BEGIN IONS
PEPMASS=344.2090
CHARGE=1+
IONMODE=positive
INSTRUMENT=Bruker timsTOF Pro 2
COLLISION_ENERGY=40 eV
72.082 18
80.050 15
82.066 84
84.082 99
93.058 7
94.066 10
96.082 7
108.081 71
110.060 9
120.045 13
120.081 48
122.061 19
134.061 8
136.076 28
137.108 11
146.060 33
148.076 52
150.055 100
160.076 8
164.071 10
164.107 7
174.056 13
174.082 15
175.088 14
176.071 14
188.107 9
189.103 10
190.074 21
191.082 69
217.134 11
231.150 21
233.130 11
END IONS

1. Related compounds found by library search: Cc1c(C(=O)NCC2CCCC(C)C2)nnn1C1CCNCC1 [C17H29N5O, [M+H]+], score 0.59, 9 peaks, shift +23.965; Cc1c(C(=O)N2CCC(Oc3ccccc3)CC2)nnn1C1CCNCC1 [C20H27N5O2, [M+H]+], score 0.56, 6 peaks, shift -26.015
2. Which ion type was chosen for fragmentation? [M+H]+
3. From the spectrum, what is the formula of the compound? C18H25N5O2
4. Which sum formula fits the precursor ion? C18H26N5O2+
5. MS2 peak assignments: 150.055 C8H8NO2+, 84.082 C5H10N+, 82.066 C5H8N+
6. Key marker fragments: 84.082 = tetrahydropyridinium (piperidine type)
7. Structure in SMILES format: CCCOc1ccccc1NC(=O)c1nnn(C2CCNCC2)c1C
8. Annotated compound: 5-methyl-1-(piperidin-4-yl)-N-(2-propoxyphenyl)-1H-1,2,3-triazole-4-carboxamide
